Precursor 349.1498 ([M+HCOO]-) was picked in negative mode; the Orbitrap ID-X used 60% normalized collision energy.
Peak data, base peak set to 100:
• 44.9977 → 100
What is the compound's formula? C13H19F3N4O. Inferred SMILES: Cn1cc(CC(=O)NC2CCN(CC(F)(F)F)CC2)cn1. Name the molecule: 2-(1-methyl-1H-pyrazol-4-yl)-N-[1-(2,2,2-trifluoroethyl)piperidin-4-yl]acetamide.
